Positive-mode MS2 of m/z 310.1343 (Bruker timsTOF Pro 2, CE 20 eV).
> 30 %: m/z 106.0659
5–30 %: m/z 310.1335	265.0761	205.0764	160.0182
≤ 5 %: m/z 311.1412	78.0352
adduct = [M+H]+
neutral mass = 309.1259
formula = C13H19N5O2S
fragments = 265.0761 C11H13N4O2S+; 205.0764 C6H13N4O2S+; 106.0659 C7H8N+
smiles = n1nn(C(C)c2cccnc2)cc1CCS(=O)(=O)N(C)C
